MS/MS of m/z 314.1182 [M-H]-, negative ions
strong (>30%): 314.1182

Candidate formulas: C13H21N3O4S (+0.6 ppm), C13H18F5NO2 (-0.9 ppm), C14H14FN7O (+3.5 ppm), C16H20F3NS (-4.4 ppm), C11H26NO5PS (-4.6 ppm); 22 CHNOPSFCl formulas within 5 ppm. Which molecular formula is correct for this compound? C13H21N3O4S. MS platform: Orbitrap ID-X. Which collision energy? NCE 20.
